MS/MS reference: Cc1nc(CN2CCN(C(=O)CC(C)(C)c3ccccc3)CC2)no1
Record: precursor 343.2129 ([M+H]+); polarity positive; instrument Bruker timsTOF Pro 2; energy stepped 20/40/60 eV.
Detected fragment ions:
m/z 343.213,67 C19H27N4O2+; 259.181,47 C16H23N2O+; 183.125,100 C8H15N4O+; 119.086,74 C9H11+; 99.092,70 C5H11N2+; 97.077,3 C5H9N2+; 91.055,49; 84.069,3 C4H8N2+
Ion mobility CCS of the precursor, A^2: 181.5
